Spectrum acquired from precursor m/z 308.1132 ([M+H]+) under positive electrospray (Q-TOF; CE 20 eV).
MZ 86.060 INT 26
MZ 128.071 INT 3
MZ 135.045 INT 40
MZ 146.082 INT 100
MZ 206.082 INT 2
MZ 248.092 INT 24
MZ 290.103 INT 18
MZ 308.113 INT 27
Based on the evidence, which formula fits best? C15H17NO6. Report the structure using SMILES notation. O=C(O)CC1COCCN1C(=O)Cc1ccc2c(c1)OCO2.
